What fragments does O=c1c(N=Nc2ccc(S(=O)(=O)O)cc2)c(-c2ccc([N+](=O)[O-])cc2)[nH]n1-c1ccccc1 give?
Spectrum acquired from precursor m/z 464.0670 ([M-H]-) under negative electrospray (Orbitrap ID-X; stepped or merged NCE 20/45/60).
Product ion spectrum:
Intense | 171.000, 464.065
Moderate | 107.037, 117.046, 384.109
Faint | 79.957, 155.989, 265.072, 356.104
